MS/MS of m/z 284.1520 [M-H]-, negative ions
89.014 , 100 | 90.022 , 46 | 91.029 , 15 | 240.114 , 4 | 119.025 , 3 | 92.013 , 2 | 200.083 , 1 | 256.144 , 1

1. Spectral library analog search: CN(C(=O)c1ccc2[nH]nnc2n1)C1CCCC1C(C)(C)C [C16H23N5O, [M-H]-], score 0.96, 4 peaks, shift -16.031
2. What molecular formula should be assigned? C15H19N5O
3. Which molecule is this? 3,3-dimethyl-1-{1H-[1,2,3]triazolo[4,5-b]pyridine-5-carbonyl}-octahydrocyclopenta[b]pyrrole
4. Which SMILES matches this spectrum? C1CC2C(C1)C(C)(C)CN2C(=O)c1ccc2[nH]nnc2n1
5. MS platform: Bruker timsTOF Pro 2
6. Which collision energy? 60 eV
7. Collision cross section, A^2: 173.4
